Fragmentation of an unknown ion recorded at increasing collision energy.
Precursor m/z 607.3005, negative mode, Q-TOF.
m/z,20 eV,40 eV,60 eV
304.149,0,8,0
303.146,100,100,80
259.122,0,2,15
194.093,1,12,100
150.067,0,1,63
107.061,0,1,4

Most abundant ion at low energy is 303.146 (C15H19N4O3-); at high energy it is 194.093 (C9H12N3O2-).
Question: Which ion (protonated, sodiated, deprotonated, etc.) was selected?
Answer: [2M-H]-
Question: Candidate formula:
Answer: C15H20N4O3
Question: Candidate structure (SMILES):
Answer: Cc1noc(C)c1CNC(=O)c1n[nH]c2c1CC(C)OC2C
